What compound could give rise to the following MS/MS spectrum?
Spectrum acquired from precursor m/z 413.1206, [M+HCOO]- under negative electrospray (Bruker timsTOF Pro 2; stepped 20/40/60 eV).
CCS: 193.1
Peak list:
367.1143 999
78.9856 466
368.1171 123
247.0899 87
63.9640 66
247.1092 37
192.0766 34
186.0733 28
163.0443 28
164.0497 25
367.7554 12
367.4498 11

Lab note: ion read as [M+HCOO]-, so M = 413.1206 - 44.9982 = 368.1224 Da.
Formula: C17H21FN2O4S, +4.9 ppm, RDBE 8 (one of 115 candidates at 10 ppm).
Fragment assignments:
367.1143 C17H20FN2O4S-, loss of formic acid from the adduct (CH2O2)
247.0899 C13H12FN2O2-, loss of C5H10O4S
78.9856 CH3O2S-, loss of C17H19FN2O4
63.9640 O2S-, loss of C18H22FN2O4
The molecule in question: N-cyclopropyl-7-fluoro-N-(1-methanesulfonylpropan-2-yl)-2-oxo-1,2,3,4-tetrahydroquinoline-6-carboxamide (C17H21FN2O4S), SMILES CC(CS(C)(=O)=O)N(C(=O)c1cc2c(cc1F)NC(=O)CC2)C1CC1.
